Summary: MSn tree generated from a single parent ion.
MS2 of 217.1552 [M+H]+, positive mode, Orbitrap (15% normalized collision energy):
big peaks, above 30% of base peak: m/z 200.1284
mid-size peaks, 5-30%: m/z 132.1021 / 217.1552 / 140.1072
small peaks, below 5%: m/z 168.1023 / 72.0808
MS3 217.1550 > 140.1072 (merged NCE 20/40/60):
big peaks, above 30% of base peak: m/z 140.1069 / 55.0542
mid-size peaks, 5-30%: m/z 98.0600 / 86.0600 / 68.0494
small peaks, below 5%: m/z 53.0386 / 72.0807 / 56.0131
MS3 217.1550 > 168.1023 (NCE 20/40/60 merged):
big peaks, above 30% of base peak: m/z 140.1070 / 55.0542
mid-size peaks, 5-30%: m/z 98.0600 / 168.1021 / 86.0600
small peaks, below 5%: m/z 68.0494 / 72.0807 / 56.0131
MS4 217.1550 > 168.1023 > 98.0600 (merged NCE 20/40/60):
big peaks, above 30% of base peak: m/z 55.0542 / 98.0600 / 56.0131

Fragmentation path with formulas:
C10H21N2O3+ -(C2H7NO2)-> C8H14NO+
C10H21N2O3+ -(CH7NO)-> C9H14NO2+ -(C4H6O)-> C5H8NO+
FORMULA: C10H20N2O3
SMILES: COC(=O)C(C)(C)CNC(=O)CCCN
